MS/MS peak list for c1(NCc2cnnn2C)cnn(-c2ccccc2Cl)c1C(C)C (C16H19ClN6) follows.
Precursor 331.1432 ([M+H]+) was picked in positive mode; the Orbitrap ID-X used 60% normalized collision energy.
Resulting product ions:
{"msms": [[42.034,5],[67.054,8],[68.049,19],[83.060,4],[84.055,100,"C3H6N3+"],[94.065,11,"C6H8N+"],[97.063,6,"C4H7N3+"],[138.010,22],[139.006,3],[169.076,4,"C11H9N2+"],[171.092,22,"C11H11N2+"],[181.076,8,"C12H9N2+"],[183.079,8,"C11H9N3+"],[185.095,5,"C11H11N3+"],[198.102,25,"C12H12N3+"],[206.048,4,"C10H9ClN3+"]]}
